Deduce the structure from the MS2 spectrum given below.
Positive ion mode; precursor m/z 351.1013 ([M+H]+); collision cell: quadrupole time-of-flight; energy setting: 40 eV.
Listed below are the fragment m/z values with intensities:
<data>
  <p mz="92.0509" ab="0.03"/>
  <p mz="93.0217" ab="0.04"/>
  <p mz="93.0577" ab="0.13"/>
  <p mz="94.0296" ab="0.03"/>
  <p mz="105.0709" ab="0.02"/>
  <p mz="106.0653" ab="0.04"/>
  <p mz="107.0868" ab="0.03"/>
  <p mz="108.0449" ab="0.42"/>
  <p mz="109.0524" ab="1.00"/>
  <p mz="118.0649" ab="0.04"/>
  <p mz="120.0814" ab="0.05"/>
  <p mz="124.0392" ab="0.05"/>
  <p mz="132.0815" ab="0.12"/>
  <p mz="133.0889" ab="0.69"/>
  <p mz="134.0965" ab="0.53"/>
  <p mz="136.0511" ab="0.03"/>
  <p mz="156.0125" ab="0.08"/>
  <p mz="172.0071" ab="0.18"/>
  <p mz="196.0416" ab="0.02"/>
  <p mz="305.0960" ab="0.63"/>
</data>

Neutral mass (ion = [M+H]+): 351.1013 - 1.0073 = 350.0940 Da.
Accurate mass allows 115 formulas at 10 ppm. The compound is C16H18N2O5S (+1.1 ppm, 9 rings plus double bonds).
MS2 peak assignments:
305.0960 C15H17N2O3S+, loss of formic acid (or H2O + CO) (CH2O2)
172.0071 C6H6NO3S+, loss of C10H13NO2
134.0965 C9H12N+, loss of C7H7NO5S
133.0889 C9H11N+, loss of C7H8NO5S
109.0524 C6H7NO+, loss of C10H12NO4S
108.0449 C6H6NO+, loss of C10H13NO4S
93.0577 C6H7N+, loss of C10H12NO5S
Observed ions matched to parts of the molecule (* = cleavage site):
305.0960 *C(C)(C)c1ccc(NS(=O)(=O)c2ccc(OC)nc2)cc1
172.0071 *S(=O)(=O)c1ccc(OC)nc1
134.0965 *Nc1ccc(C(*)(C)C)cc1
133.0889 *Nc1ccc(C(*)(C)C)cc1
So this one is 2-[4-(6-methoxypyridine-3-sulfonamido)phenyl]-2-methylpropanoic acid, C16H18N2O5S, with SMILES COc1ccc(S(=O)(=O)Nc2ccc(C(C)(C)C(=O)O)cc2)cn1.
